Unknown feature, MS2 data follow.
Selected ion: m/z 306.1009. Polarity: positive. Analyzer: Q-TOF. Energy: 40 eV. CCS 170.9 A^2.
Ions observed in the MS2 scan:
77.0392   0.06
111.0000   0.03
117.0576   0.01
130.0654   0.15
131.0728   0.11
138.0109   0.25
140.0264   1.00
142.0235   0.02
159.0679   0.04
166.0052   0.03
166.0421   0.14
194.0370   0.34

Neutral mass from [M+H]+: 306.1009 - 1.0073 = 305.0936 Da.
Exam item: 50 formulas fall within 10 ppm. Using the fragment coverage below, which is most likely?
C15H16ClN3O2 +1.7 ppm, 99%
C14H16N3O3P +2.3 ppm, 100%
C13H12FN5O3 +4.0 ppm, 100%
In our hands C15H16ClN3O2 and C14H16N3O3P covered the product ions equally; we went with C15H16ClN3O2 (+1.7 ppm, RDBE 9).
Sub-formulas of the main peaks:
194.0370 C10H9ClNO+, loss of C5H8N2O
166.0421 C9H9ClN+, loss of C6H8N2O2
140.0264 C7H7ClN+, loss of C8H10N2O2
138.0109 C7H5ClN+, loss of C8H12N2O2
130.0654 C9H8N+, loss of C6H9ClN2O2
Cleavage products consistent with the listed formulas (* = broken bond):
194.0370 *C1CC(=O)N(c2ccccc2Cl)C1
140.0264 *CN(*)c1ccccc1Cl
138.0109 *CN(*)c1ccccc1Cl
The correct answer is 1-(2-chlorophenyl)-4-[3-(propan-2-yl)-1,2,4-oxadiazol-5-yl]pyrrolidin-2-one, C15H16ClN3O2, SMILES CC(C)c1noc(C2CC(=O)N(c3ccccc3Cl)C2)n1.
